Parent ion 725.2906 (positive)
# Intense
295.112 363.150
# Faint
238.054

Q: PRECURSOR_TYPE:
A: [2M+H]+
Q: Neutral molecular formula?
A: C17H22N4O3S
Q: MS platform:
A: Bruker timsTOF Pro 2
Q: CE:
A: 20/40/60 eV combined
Q: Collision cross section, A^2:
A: 249.7
